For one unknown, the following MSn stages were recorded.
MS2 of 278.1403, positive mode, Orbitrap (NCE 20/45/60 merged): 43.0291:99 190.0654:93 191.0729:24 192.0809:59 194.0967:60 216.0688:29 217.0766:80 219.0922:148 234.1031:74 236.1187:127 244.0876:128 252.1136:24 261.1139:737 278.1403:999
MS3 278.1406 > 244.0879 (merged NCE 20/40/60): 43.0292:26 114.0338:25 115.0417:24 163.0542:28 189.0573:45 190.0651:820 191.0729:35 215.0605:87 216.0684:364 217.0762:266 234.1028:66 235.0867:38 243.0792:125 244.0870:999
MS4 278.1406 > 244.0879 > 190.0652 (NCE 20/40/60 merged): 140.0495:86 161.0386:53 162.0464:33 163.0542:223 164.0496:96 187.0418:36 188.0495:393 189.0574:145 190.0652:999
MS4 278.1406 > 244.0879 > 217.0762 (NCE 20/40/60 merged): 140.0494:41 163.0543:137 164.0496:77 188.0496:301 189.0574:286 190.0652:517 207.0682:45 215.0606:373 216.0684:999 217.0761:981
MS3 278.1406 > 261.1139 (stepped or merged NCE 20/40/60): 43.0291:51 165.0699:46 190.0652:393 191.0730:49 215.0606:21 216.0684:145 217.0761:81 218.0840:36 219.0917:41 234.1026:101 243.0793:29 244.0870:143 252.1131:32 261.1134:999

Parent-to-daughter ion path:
C16H16N5+ -(H6N2)-> C16H10N3+ -(C2H2N2)-> C14H8N+
C16H16N5+ -(H6N2)-> C16H10N3+ -(CHN)-> C15H9N2+
C16H16N5+ -(H3N)-> C16H13N4+
Question: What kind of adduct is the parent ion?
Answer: [M+H]+
Question: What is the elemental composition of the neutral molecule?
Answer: C16H15N5
Question: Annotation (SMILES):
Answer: NC(=N)c1ccc(-c2cc3ccc(C(=N)N)cc3[nH]2)cc1
Question: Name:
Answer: dapi
